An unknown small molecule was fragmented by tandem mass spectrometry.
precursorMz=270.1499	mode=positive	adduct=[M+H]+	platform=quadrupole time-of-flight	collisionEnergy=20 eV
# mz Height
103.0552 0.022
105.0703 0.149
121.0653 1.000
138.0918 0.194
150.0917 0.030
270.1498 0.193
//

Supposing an [M+H]+ ion, M works out to 270.1499 - 1.0073 = 269.1426 Da.
For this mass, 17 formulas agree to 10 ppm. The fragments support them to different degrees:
C14H20FNO3 -0.4 ppm, 100%
C17H19NO2 +3.9 ppm, 100%
C7H17F2N7O2 +5.4 ppm, 100%
Parsimony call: C17H19NO2 (+3.9 ppm, RDBE 9) beats C14H20FNO3, which covers the fragments equally but needs more heteroatom kinds.
Fragments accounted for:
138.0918 C8H12NO+, loss of C9H8O
121.0653 C8H9O+, loss of C9H11NO
105.0703 C8H9+, loss of C9H11NO2
The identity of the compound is Cc1ccc(CC(=O)NCCc2ccc(O)cc2)cc1, formula C17H19NO2.
